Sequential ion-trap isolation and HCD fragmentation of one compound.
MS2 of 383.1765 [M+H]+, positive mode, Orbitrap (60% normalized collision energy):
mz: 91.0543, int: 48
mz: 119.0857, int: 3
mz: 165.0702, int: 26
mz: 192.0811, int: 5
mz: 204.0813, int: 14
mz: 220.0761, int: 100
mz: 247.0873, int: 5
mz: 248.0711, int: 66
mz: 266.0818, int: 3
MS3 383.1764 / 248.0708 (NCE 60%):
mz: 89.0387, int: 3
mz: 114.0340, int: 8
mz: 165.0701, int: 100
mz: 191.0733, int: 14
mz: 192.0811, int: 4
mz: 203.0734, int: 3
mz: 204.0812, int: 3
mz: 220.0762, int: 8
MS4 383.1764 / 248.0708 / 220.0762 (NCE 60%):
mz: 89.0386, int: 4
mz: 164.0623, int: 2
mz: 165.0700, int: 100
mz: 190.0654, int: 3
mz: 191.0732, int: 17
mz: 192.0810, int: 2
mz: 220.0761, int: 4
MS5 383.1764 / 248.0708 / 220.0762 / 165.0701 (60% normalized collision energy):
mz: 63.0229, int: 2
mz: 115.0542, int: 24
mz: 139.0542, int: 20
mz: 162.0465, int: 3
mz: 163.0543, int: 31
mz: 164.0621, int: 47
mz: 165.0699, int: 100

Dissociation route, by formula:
C25H23N2O2+, minus C9H13N gives C16H10NO2+, minus CO gives C15H10NO+, minus C2HNO gives C13H9+
What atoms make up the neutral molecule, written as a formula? C25H22N2O2
Inferred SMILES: CCC(NC(=O)c1c(O)c(-c2ccccc2)nc2ccccc12)c1ccccc1
